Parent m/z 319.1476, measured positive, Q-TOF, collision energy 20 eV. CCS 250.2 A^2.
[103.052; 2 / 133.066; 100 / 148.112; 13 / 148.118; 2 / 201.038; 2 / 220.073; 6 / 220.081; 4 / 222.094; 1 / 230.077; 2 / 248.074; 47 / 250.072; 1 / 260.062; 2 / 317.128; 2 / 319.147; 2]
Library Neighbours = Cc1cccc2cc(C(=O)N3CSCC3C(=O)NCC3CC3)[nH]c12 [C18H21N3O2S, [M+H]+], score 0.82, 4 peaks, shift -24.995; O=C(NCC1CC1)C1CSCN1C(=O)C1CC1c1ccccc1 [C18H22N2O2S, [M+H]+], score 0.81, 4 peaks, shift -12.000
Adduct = [M+H]+
Formula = C17H22N2O2S
Precursor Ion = C17H23N2O2S+
Fragments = 248.074 C13H14NO2S+; 220.081 C12H14NOS+; 148.112 C10H14N+; 133.066 C9H9O+
Smiles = Cc1ccc(C(=O)N2CSCC2C(=O)N2CCCC2)cc1C
